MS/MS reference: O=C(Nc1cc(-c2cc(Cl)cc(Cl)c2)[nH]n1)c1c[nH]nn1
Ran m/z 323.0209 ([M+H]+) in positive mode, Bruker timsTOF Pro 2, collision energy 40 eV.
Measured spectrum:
237.994 100
305.011 95
96.019 53
195.972 45
184.978 42
Ion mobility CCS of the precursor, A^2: 177.6
